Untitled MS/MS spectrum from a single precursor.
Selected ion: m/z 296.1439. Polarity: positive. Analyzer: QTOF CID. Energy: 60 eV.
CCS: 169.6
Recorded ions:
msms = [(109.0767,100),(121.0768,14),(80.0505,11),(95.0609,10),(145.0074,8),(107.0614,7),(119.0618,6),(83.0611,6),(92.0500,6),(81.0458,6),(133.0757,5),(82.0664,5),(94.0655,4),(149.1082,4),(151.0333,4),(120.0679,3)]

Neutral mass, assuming [M+H]+: 296.1439 - 1.0073 = 295.1366 Da.
Within 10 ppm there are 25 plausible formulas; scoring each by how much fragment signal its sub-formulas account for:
C11H22FN3O3S +0.1 ppm, 93%
C9H16F3N7O -0.7 ppm, 91%
C12H15F2N7 +3.1 ppm, 94%
C14H21N3O2S +4.0 ppm, 100%
C11H17N7O3 -9.0 ppm, 94%
C14H21N3O2S explains m/z 145.0074 as C4H5N2O2S+, a fragment for which C12H15F2N7 has no subformula.
The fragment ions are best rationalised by C14H21N3O2S (delta +4.0 ppm, RDBE 6).
Assign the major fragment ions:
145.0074 C4H5N2O2S+, loss of C10H17N
121.0768 C7H9N2+, loss of C7H13NO2S
119.0618 C7H7N2+, loss of C7H15NO2S
109.0767 C6H9N2+, loss of C8H13NO2S
107.0614 C6H7N2+, loss of C8H15NO2S
95.0609 C5H7N2+, loss of C9H15NO2S
80.0505 C5H6N+, loss of C9H16N2O2S
So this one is N-(but-2-yn-1-yl)-3-cyclopentyl-N,1-dimethyl-1H-pyrazole-4-sulfonamide, C14H21N3O2S, with SMILES CC#CCN(C)S(=O)(=O)c1cn(C)nc1C1CCCC1.
